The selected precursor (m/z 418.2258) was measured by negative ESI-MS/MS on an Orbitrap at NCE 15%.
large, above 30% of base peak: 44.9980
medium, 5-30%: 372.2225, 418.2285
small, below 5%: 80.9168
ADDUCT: [M+HCOO]-
FORMULA: C20H28FN5O
SMILES: N(Cc1ccc(-n2ccnc2C)c(F)c1)C(=O)NCC1CCN(CCC)C1
